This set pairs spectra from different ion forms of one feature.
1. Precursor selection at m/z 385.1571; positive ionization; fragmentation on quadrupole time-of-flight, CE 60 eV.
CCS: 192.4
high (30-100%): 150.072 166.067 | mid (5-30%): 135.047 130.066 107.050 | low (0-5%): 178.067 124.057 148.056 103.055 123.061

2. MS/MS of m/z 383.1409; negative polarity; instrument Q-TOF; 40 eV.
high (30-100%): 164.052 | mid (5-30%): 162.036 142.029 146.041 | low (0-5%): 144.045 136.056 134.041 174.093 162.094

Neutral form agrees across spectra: 384.1498 from 385.1571 as [M+H]+; 384.1482 from 383.1409 as [M-H]-.
formula	C21H21FN2O4
fragments	from the [M-H]- precursor, 164.052 C9H7FNO-, 162.036 C9H5FNO-, 146.041 C9H5FN-, 144.045 C9H6NO-, 142.029 C9H4NO-
smiles	CN(Cc1ccc(C(=O)O)cc1)C(=O)CCN1C(=O)CCc2cc(F)ccc21
